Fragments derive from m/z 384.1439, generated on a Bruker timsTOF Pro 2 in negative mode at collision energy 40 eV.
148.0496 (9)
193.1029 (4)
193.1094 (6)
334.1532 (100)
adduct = [M+Cl]-
formula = C16H23N5O4
smiles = COc1ccc2nc(C)c(C(=O)NCC(O)CN3CCOCC3)n2n1
